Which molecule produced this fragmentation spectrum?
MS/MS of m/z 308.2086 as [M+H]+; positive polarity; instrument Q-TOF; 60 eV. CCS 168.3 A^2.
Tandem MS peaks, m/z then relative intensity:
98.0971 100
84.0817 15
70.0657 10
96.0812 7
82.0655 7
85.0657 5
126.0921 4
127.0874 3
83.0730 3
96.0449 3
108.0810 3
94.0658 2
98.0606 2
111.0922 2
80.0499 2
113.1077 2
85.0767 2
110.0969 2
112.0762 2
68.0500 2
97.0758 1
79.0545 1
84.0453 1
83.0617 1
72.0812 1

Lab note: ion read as [M+H]+, so M = 308.2086 - 1.0073 = 307.2013 Da.
Mass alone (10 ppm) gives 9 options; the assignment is C15H25N5O2, error +1.6 ppm, RDBE 6.
MS2 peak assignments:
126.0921 C7H12NO+, loss of C8H14N4O
98.0971 C6H12N+, loss of C9H14N4O2
96.0812 C6H10N+, loss of C9H16N4O2
85.0657 C5H9O+, loss of C10H17N5O
84.0817 C5H10N+, loss of C10H16N4O2; tetrahydropyridinium (piperidine type)
82.0655 C5H8N+, loss of C10H18N4O2
70.0657 C4H8N+, loss of C11H18N4O2
Likely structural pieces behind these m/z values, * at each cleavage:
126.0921 *C(=O)CN(CC)C1CC1
98.0971 *CN(CC)C1CC1
96.0812 *CN(CC)C1CC1
84.0817 *N(CC)C1CC1
It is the C15H25N5O2 compound drawn as CCN(CC(=O)N1CCCC(O)(Cn2ccnn2)C1)C1CC1.
Configuration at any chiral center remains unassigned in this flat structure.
